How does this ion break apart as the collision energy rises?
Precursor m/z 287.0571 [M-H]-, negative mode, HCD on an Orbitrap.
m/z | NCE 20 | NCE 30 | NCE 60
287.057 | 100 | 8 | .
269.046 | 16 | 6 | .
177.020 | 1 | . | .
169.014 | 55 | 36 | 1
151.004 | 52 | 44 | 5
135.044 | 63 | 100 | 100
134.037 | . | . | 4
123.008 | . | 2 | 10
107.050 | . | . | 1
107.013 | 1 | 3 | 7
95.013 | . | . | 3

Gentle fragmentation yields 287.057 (C15H11O6-) as the main ion, while stronger fragmentation makes 135.044 (C8H7O2-) the main ion.
Annotate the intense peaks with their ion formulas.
269.046 C15H9O5-, 151.004 C7H3O4-, 135.044 C8H7O2-, 123.008 C6H3O3-
Neutral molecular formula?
C15H12O6
Resolved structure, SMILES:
Oc1cc(C=CC(=O)c2ccc(O)c(O)c2O)ccc1O
Exam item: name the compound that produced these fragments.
Okanin
Biological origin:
Cacia confusa, Acacia confusa, Bidens pilosa, Bidens frondosa and others
